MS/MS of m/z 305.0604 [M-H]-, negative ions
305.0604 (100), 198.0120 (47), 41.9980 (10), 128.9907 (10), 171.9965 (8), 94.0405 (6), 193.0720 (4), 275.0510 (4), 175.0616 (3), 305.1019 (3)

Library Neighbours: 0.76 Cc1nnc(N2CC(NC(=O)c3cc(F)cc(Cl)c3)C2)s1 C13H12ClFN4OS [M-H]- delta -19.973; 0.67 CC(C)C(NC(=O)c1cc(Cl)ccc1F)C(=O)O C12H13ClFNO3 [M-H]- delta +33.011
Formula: C14H12ClFN4O
Smiles: O=C(NC1CN(c2cnccn2)C1)c1cc(F)cc(Cl)c1
Name: 3-chloro-5-fluoro-N-[1-(pyrazin-2-yl)azetidin-3-yl]benzamide
Instrument: Orbitrap ID-X
Collision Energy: 20% (normalized)
